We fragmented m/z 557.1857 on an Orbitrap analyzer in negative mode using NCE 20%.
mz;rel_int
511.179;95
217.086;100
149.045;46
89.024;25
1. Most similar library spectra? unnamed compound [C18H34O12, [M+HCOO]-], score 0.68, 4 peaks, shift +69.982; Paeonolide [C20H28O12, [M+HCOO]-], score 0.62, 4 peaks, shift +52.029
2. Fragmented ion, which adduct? [M+HCOO]-
3. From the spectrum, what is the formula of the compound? C24H32O12
4. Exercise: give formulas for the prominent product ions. 511.179 C24H31O12-, 217.086 C13H13O3-, 149.045 C5H9O5-, 89.024 C3H5O3-
5. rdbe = 9
6. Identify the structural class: Organic oxygen compounds > Organooxygen compounds > Carbohydrates and carbohydrate conjugates
7. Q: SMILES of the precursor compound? C=C(COC1OC(COC2OCC(O)(CO)C2O)C(O)C(O)C1O)C1Cc2cc(C(C)=O)ccc2O1
